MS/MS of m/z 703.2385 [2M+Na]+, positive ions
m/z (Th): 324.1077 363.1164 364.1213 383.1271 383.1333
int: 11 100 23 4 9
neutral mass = 340.1257
formula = C16H21FN2O3S
instrument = Bruker timsTOF Pro 2
collision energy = 40 eV
ccs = 237.3
